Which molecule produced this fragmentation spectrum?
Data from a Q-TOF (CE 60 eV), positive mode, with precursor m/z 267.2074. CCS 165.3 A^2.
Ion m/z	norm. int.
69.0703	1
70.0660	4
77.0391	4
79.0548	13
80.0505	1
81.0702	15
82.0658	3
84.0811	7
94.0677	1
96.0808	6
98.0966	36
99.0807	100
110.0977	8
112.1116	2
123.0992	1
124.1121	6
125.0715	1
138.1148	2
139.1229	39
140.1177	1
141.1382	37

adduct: [M+H]+
neutral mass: 266.1994
precursor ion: C15H27N2O2+
formula: C15H26N2O2
rdbe: 4
groups: amide; tertiary amine; piperidine; piperazine
smiles: N12CCCCC1CN(C(=O)C1(C)CCCCO1)CC2
